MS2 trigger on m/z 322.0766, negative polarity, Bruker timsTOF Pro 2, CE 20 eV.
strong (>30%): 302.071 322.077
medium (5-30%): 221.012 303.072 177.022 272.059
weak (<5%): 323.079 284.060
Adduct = [M-H]-
Neutral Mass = 323.0837
Formula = C15H15ClFN3O2
Name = [(2S,4S)-1-[5-(2-chlorophenyl)-1H-pyrazole-3-carbonyl]-4-fluoropyrrolidin-2-yl]methanol
Smiles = O=C(c1cc(-c2ccccc2Cl)[nH]n1)N1CC(F)CC1CO
